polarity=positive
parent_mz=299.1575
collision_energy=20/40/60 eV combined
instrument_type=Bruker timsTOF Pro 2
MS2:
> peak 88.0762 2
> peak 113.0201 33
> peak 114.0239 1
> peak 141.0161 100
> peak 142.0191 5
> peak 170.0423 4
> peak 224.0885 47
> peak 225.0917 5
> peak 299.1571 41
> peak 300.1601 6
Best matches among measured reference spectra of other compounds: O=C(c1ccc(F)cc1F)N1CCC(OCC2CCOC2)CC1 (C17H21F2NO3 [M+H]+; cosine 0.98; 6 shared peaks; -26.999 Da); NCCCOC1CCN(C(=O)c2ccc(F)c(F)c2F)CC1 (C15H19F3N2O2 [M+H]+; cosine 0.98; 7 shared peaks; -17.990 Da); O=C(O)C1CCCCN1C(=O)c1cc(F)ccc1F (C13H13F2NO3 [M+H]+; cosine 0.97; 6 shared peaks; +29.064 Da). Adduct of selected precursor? [M+H]+. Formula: C15H20F2N2O2. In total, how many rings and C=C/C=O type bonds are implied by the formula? 6. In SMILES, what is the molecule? NCCCOC1CCN(C(=O)c2ccc(F)c(F)c2)CC1. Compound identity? 3-{[1-(3,4-difluorobenzoyl)piperidin-4-yl]oxy}propan-1-amine.
